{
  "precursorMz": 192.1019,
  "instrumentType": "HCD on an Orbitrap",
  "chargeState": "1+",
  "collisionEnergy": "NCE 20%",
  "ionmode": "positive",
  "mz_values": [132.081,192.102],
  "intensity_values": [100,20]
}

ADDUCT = [M+H]+
FORMULA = C11H13NO2
FRAGMENTS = 132.081 C9H10N+
NEUTRAL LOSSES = C2H4O2 (acetic acid) to 132.081
GROUPS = carboxylic acid, secondary amine, benzene ring
SMILES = c1cccc2c1C(CC(=O)O)NCC2
